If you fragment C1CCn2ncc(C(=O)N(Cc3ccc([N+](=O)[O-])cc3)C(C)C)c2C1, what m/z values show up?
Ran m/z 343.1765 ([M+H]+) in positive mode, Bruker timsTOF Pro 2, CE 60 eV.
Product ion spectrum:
77.039 6 C6H5+
78.047 37 C6H6+
81.046 17 C4H5N2+
82.066 10 C5H8N+
89.039 9 C7H5+
90.047 8 C7H6+
94.066 8 C6H8N+
106.042 5
121.040 21 C6H5N2O+
121.077 10 C7H9N2+
123.092 18 C7H11N2+
149.072 100 C8H9N2O+
